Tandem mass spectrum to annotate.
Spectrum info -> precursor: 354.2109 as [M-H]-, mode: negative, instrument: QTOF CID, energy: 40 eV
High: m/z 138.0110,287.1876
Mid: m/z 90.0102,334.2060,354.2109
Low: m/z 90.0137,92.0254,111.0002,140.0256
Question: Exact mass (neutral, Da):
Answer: 355.2184
Question: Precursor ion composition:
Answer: C17H26F2N5O-
Question: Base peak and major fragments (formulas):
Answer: 334.2060 C17H25FN5O-; 287.1876 C16H23N4O-; 138.0110 C5HFN3O-; 92.0254 C4H2N3-; 90.0102 C4N3-
Question: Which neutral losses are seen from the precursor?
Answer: FH (hydrogen fluoride) to 334.2060
Question: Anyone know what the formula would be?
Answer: C17H27F2N5O
Question: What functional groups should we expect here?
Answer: tertiary amine; urea; piperidine; pyrazole
Question: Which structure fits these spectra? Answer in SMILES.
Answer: CC1CCN(CC2CCCN(C(=O)Nc3cnn(C(F)F)c3)C2)CC1
